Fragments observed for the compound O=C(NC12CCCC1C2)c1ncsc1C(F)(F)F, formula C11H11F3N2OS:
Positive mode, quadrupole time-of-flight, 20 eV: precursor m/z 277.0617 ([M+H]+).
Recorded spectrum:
{79.055  4, 81.070  42, 99.081  3, 124.076  6, 176.994  19, 179.973  61, 197.000  100, 198.996  6, 257.055  5, 259.052  8, 277.063  71}
